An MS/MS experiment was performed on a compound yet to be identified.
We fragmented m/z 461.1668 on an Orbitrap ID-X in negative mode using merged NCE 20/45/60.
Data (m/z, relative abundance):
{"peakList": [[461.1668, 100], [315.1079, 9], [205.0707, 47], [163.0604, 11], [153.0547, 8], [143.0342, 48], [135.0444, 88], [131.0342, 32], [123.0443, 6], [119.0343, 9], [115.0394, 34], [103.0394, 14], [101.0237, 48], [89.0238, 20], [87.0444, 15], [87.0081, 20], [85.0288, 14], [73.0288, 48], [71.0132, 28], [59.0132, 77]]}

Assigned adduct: [M-H]-. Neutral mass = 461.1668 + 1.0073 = 462.1741 Da.
131 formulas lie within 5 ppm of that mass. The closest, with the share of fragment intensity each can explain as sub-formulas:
C17H30F3N2O7P -0.4 ppm, 100%
C20H30O12 +0.8 ppm, 98%
C21H34O7S2 -1.1 ppm, 100%
C14H23FN10O7 +1.2 ppm, 100%
Tied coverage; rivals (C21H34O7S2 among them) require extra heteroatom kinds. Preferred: C20H30O12, +0.8 ppm, RDBE 6.
The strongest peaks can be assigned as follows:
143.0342 C6H7O4-, loss of C14H22O8
135.0444 C8H7O2-, loss of C12H22O10
101.0237 C4H5O3-, loss of C16H24O9
73.0288 C3H5O2-, loss of C17H24O10
59.0132 C2H3O2-, loss of C18H26O10; acetate or sugar cross-ring ion
Which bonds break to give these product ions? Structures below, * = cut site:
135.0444 *CCc1ccc(O)c(O)c1
101.0237 *OC(C)C(O)C(*)O
73.0288 *OC(C)C(*)O
Which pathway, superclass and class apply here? Shikimates and Phenylpropanoids; Phenylethanoids (C6-C2); Phenylethanoids
Most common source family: Oleaceae
Structure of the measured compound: Forsythoside E, C20H30O12, CC1OC(OCC2OC(OCCc3ccc(O)c(O)c3)C(O)C(O)C2O)C(O)C(O)C1O.
